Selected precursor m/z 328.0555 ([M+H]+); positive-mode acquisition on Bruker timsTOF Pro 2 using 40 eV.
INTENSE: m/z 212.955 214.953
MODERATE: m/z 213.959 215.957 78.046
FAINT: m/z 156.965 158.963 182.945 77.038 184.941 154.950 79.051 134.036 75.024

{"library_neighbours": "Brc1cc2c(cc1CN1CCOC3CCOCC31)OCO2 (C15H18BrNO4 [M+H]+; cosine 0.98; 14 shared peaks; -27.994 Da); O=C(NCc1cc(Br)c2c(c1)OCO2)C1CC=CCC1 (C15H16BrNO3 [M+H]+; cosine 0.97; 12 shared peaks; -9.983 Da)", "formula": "C14H18BrNO3", "precursor_ion": "C14H19BrNO3+", "fragments": "212.955 C8H6BrO2+, 156.965 C6H6Br+, 78.046 C6H6+", "smiles": "CC1CN(Cc2cc3c(cc2Br)OCO3)CC(C)O1", "name": "4-[(6-bromo-1,3-dioxaindan-5-yl)methyl]-2,6-dimethylmorpholine"}
